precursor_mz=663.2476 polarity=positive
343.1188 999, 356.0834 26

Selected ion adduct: [2M+Na]+
Identify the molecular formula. C15H17FN4O3
Instrument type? Bruker timsTOF Pro 2
CE: 20 eV
CCS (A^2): 239.9
